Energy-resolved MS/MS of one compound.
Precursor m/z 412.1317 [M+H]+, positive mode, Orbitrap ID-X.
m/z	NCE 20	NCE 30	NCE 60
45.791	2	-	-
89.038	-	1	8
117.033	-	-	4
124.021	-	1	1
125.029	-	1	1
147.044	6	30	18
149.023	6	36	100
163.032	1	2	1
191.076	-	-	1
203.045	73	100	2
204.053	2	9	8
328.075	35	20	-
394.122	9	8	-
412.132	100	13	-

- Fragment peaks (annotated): 328.075 C16H14N3O3S+, 203.045 C10H7N2O3+
- Which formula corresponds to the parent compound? C21H21N3O4S
- Substance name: N-[4-({[5-(2H-1,3-BENZODIOXOL-5-YL)-1,3,4-OXADIAZOL-2-YL]METHYL}SULFANYL)PHENYL]PENTANAMIDE
- Translate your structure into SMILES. CCCCC(=O)Nc1ccc(SCc2nnc(-c3ccc4c(c3)OCO4)o2)cc1
